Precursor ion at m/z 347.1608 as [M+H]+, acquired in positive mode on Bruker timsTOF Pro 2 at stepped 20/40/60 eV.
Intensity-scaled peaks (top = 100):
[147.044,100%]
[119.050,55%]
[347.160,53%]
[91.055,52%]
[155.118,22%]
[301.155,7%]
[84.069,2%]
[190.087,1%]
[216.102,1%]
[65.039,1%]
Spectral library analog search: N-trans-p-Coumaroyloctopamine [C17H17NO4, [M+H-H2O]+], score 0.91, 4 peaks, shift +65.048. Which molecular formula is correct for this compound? C18H22N2O5. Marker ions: 91.055 = benzyl/tropylium. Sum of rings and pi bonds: 9. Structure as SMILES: O=C(c1ccc2c(c1)COC2)N1CCN(C2(C(=O)O)CCOC2)CC1.
